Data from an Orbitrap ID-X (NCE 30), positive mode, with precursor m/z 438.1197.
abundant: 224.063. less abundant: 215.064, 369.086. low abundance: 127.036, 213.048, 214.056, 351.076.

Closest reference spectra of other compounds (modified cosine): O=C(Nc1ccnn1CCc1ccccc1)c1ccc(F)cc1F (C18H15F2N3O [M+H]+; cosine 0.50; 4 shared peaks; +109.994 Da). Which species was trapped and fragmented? [M+H]+. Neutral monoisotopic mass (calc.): 437.1122. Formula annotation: C22H17F2N5OS. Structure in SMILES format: CC(c1nc(-c2ccc(C#N)cc2)cs1)C(O)(Cn1cncn1)c1cc(F)ccc1F. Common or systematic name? Isavuconazole.
